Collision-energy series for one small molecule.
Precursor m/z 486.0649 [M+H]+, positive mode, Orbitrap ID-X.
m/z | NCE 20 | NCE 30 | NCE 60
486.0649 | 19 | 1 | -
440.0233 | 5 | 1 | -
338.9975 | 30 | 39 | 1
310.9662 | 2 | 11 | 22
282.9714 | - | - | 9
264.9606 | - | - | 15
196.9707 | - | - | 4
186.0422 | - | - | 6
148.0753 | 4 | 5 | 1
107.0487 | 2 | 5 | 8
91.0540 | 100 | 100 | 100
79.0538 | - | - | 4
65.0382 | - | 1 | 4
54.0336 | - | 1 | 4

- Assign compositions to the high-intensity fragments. 338.9975 C13H12BrN2O4+, 310.9662 C11H8BrN2O4+, 264.9606 C10H6BrN2O2+, 91.0540 C7H7+
- Empirical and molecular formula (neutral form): C22H20BrN3O5
- Output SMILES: CCOC(=O)c1nn(-c2cccc(Br)c2)c(=O)cc1OCC(=O)NCc1ccccc1
